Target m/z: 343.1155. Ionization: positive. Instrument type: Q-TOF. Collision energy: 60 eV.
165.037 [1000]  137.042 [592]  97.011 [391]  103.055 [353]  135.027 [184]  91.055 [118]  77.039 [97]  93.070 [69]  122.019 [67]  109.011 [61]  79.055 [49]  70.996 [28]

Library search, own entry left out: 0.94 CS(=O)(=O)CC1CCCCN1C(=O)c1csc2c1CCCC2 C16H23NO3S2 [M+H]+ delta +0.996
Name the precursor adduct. [M+H]+
State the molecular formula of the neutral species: C15H22N2O3S2
Main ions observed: 165.037 C9H9OS+, 137.042 C8H9S+, 97.011 C5H5S+
Proposed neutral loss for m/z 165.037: C6H14N2O2S
Annotated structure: CNS(=O)(=O)C1CCN(C(=O)c2csc3c2CCCC3)CC1
